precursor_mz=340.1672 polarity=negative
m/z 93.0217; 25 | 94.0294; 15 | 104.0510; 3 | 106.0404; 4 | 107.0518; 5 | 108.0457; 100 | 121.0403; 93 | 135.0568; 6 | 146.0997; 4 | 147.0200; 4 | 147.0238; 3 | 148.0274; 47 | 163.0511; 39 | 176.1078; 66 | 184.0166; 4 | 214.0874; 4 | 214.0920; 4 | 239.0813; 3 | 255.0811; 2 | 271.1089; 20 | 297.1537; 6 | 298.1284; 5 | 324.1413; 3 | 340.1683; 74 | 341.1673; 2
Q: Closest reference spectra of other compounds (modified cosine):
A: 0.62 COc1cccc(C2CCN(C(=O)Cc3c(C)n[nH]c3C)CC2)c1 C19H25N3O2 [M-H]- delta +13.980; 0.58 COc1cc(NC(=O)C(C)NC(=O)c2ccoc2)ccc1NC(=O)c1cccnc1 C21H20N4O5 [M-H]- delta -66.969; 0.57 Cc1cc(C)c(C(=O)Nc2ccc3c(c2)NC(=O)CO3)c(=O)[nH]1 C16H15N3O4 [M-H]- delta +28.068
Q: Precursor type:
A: [M-H]-
Q: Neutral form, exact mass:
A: 341.1739
Q: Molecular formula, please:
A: C19H23N3O3
Q: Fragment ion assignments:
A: 176.1078 C11H14NO-; 121.0403 C6H5N2O-; 108.0457 C6H6NO-
Q: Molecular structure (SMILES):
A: COc1cc(CNC(=O)c2ccc(C)c(N3CCOCC3)c2)ccn1
Q: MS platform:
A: Bruker timsTOF Pro 2
Q: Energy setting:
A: 40 eV
Q: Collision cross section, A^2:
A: 194.8
